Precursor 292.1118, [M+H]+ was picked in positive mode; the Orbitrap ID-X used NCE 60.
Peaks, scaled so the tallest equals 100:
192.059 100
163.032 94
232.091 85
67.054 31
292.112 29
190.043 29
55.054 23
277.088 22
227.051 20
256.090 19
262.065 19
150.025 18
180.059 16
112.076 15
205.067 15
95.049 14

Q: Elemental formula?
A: C14H17N3O2S
Q: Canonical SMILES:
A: CCc1cc2c(N3CC(C)C(C(=O)O)C3)ncnc2s1
